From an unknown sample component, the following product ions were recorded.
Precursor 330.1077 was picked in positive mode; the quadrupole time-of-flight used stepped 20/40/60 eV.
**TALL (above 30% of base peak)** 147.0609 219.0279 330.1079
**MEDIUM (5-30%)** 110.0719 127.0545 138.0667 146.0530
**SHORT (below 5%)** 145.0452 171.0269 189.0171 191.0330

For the [M+H]+ case the neutral comes to 330.1077 - 1.0073 = 329.1004 Da.
Formula: C17H16FN3OS, +1.9 ppm, RDBE 11 (one of 60 candidates at 10 ppm).
Assigned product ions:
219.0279 C12H8FOS+, loss of C5H9N3
191.0330 C11H8FS+, loss of C6H9N3O
138.0667 C6H8N3O+, loss of C11H9FS
Record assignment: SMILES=Cc1cc(C(=O)N(C)c2cnn(C)c2)sc1-c1ccc(F)cc1; formula=C17H16FN3OS
Isomeric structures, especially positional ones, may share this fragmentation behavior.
